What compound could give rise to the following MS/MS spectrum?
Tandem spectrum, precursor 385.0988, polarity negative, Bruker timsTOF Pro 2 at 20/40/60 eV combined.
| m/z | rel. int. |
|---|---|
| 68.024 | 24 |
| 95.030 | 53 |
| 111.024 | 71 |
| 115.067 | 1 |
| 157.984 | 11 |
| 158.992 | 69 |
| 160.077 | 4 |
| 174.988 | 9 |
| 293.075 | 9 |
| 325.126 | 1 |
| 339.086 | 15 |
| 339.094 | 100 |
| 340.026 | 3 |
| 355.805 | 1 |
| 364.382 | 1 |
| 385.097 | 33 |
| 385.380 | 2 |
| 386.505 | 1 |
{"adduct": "[M+HCOO]-", "formula": "C14H17FN4O3S", "smiles": "O=S(=O)(c1cccc(F)c1)N1CCCC(O)(Cn2ccnn2)C1", "name": "1-(3-fluorobenzenesulfonyl)-3-[(1H-1,2,3-triazol-1-yl)methyl]piperidin-3-ol"}
